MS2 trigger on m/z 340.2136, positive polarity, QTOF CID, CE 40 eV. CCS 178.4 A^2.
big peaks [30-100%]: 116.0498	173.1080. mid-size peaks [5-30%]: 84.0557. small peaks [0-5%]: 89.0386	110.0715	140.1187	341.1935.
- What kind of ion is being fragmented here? [M+H]+
- Formula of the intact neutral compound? C19H25N5O
- Which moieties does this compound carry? amide, tertiary amine, nitrile, benzene ring, pyrazole
- Structure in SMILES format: N(C)(Cc1cccc(C#N)c1)C(C)C(=O)Nc1ccnn1C(C)CC
- What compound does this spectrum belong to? N-[1-(butan-2-yl)-1H-pyrazol-5-yl]-2-{[(3-cyanophenyl)methyl](methyl)amino}propanamide
